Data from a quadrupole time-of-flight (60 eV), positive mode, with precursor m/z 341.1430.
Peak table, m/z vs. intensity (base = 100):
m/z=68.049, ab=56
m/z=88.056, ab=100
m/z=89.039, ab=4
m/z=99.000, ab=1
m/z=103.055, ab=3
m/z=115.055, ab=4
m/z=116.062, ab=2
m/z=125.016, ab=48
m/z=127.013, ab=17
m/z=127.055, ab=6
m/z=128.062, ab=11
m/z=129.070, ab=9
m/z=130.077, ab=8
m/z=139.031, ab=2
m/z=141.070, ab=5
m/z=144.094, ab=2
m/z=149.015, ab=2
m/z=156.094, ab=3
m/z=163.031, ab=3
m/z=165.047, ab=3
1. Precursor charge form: [M+H]+
2. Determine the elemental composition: C17H22ClFN2O2
3. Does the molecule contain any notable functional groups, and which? amide, secondary amine, benzene ring, pyrrolidine, aryl chloride
4. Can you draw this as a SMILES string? O=C(NCC1(c2ccccc2Cl)CCOCC1)C1CC(F)CN1
